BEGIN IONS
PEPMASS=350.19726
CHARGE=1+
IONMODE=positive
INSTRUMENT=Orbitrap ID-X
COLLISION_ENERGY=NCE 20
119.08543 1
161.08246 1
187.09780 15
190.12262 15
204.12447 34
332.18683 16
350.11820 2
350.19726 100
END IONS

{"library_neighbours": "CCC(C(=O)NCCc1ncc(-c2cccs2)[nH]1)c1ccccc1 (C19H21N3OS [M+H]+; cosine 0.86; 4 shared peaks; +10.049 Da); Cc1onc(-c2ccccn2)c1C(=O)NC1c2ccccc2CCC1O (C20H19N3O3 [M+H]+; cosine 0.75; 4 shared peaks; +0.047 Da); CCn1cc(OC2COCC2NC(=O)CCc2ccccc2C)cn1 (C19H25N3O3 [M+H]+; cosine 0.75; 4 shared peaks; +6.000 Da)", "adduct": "[M+H]+", "formula": "C20H23N5O", "smiles": "CCC(C(=O)NCCNc1ccc(-n2cccc2)nn1)c1ccccc1"}
